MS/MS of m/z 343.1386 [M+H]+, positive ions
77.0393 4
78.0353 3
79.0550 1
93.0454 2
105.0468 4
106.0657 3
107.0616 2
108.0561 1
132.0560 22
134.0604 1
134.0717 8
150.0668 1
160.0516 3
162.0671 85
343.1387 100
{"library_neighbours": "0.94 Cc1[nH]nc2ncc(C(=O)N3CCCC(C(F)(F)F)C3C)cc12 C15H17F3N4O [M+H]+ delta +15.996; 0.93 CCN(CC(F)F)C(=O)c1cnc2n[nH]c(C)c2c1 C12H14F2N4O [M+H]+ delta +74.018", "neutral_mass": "342.1304", "formula": "C15H17F3N4O2", "smiles": "Cc1[nH]nc2ncc(C(=O)N3CC(C(F)(F)F)OC(C)(C)C3)cc12", "instrument": "Bruker timsTOF Pro 2", "collision_energy": "20/40/60 eV combined", "ccs": "182.8"}
